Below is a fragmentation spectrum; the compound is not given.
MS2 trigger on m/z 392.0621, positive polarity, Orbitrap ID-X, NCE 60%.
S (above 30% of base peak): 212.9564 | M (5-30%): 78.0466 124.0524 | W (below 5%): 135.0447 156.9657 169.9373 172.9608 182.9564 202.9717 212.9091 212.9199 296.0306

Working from [M+H]+: M = 392.0621 - 1.0073 = 391.0548 Da.
The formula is C17H18BrN3O3 (+4.3 ppm, RDBE 10).
Major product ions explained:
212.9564 C8H6BrO2+, loss of C9H13N3O
169.9373 C6H3BrO+, loss of C11H16N3O2
78.0466 C6H6+, loss of C11H13BrN3O3
Annotated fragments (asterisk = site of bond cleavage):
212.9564 *C(=O)c1cc(OC)ccc1Br
169.9373 *Oc1ccc(Br)c(*)c1
With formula C17H18BrN3O3, the structure that explains the spectrum is COc1ccc(Br)c(C(=O)N2CCCC(Oc3ccncn3)C2)c1.
